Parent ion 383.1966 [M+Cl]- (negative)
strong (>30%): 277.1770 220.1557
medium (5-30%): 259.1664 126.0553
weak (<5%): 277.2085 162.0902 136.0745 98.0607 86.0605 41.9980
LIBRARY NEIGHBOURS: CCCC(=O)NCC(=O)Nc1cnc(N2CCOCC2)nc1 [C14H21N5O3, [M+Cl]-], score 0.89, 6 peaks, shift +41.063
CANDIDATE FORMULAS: C17H28N6O2 (-0.5 ppm), C22H30F2O (+2.1 ppm), C16H32N2O6 (+3.3 ppm); 9 CHNOPSFCl formulas within 5 ppm
FORMULA: C17H28N6O2
FRAGMENTS: 277.1770 C13H21N6O-; 259.1664 C13H19N6-; 220.1557 C11H18N5-
RDBE: 7
GROUPS: amide, tertiary amine, piperazine, pyrimidine
SMILES: CCCC(=O)NCC(=O)Nc1c(C)nc(N2CCN(C)CC2)nc1C
INSTRUMENT: Orbitrap ID-X
COLLISION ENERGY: 60% (normalized)
